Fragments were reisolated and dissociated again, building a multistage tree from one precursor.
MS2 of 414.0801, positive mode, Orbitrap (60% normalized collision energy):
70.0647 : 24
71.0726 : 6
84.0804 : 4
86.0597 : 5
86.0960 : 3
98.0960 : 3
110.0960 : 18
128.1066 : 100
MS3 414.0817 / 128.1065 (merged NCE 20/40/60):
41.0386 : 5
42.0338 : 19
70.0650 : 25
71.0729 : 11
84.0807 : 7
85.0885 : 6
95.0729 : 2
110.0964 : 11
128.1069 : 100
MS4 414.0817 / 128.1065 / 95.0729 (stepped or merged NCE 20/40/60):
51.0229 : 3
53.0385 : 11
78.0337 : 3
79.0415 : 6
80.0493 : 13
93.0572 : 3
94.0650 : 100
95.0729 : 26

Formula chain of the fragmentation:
C18H22Cl2N3O2S+, minus C11H8Cl2N2OS gives C7H14NO+, minus CH5O gives C6H9N+
{"adduct": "[M+H]+", "formula": "C18H21Cl2N3O2S", "smiles": "CC1CN(CC(=O)Nc2ncc(Cc3ccc(Cl)cc3Cl)s2)CC(C)O1", "name": "N-[5-[(2,4-dichlorophenyl)methyl]-1,3-thiazol-2-yl]-2-(2,6-dimethylmorpholin-4-yl)acetamide"}
